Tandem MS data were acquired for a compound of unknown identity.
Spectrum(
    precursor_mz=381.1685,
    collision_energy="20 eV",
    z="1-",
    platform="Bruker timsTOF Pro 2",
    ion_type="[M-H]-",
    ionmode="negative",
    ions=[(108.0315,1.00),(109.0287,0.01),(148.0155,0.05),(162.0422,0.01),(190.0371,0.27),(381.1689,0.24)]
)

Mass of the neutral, [M-H]- basis: 381.1685 + 1.0073 = 382.1758 Da
For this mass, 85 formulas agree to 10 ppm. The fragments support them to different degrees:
C19H22N6O3 +1.1 ppm, 100%
C16H23FN6O4 -1.8 ppm, 100%
C17H27N4O4P -3.2 ppm, 100%
C14H23ClN10O +3.4 ppm, 100%
Rather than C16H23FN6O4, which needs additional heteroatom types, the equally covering C19H22N6O3 is selected (+1.1 ppm, RDBE 12).
Product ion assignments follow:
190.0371 C7H4N5O2-, loss of C12H17NO
108.0315 C3H2N5-, loss of C16H19NO3
Explained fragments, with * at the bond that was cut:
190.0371 *C(=O)CCc1nc(-c2nnc[nH]2)no1
The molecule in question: 1-[4-(3-methoxyphenyl)piperidin-1-yl]-3-[3-(4H-1,2,4-triazol-3-yl)-1,2,4-oxadiazol-5-yl]propan-1-one (C19H22N6O3), SMILES COc1cccc(C2CCN(C(=O)CCc3nc(-c4nnc[nH]4)no3)CC2)c1.
